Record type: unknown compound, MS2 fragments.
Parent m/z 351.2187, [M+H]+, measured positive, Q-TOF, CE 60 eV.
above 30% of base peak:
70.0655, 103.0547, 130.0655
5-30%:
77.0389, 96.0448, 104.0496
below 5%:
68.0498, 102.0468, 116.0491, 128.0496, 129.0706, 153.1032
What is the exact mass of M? 350.2107
Q: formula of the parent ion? C21H27N4O+
Which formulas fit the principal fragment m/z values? 130.0655 C9H8N+, 104.0496 C7H6N+, 103.0547 C8H7+, 77.0389 C6H5+, 70.0655 C4H8N+
m/z 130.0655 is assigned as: C9H8N+
Which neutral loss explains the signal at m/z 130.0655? C12H19N3O
Any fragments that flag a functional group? 77.0389 = phenyl, 70.0655 = pyrrolinium (proline/pyrrolidine immonium)
Assigned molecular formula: C21H26N4O
Rings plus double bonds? 11
Anyone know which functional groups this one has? tertiary amine, nitrile, benzene ring, pyridine, pyrrolidine
Molecular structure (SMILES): CC(c1ccc(C#N)cc1)N1CCC(Oc2ccnc(CN(C)C)c2)C1
Title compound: 4-{1-[3-({2-[(dimethylamino)methyl]pyridin-4-yl}oxy)pyrrolidin-1-yl]ethyl}benzonitrile
